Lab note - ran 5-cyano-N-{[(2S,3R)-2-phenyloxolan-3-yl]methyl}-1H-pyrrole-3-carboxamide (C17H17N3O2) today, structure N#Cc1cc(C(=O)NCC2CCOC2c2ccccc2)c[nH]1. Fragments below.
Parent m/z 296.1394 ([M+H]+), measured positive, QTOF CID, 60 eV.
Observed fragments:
64.0188 (int. 3) "C4H2N+"; 91.0300 (int. 25) "C5H3N2+"; 115.0550 (int. 6) "C9H7+"; 119.0249 (int. 100) "C6H3N2O+"; 127.0547 (int. 5) "C10H7+"; 128.0626 (int. 28) "C10H8+"
CCS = 175.5
